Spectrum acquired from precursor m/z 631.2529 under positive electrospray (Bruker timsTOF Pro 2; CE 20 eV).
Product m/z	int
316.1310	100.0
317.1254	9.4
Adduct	[2M+H]+
Formula	C16H17N3O4
Fragments	316.1310 C16H18N3O4+
